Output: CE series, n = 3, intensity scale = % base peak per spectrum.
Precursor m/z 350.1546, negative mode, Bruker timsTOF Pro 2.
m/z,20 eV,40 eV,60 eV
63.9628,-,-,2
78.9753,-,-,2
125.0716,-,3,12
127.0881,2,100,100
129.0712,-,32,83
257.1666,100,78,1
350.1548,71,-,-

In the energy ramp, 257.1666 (C16H21N2O-) starts as the base peak and 127.0881 (C6H11N2O-) ends as it.
adduct	[M-H]-
fragments	257.1666 C16H21N2O-; 129.0712 C10H9-; 127.0881 C6H11N2O-; 125.0716 C6H9N2O-
formula	C17H25N3O3S
smiles	CNS(=O)(=O)N1CCC(C(=O)NC2CCc3cc(C)ccc32)CC1
name	N-(5-methyl-2,3-dihydro-1H-inden-1-yl)-1-(methylsulfamoyl)piperidine-4-carboxamide
